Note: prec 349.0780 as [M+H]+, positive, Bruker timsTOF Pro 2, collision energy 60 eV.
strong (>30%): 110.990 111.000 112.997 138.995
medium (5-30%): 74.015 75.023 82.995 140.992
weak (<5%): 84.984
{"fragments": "138.995 C7H4ClO+; 111.000 C6H4Cl+; 110.990 C5H3OS+", "formula": "C17H17ClN2O2S", "rdbe": "10", "smiles": "O=C(NC1CCN(C(=O)c2ccccc2Cl)CC1)c1ccsc1"}
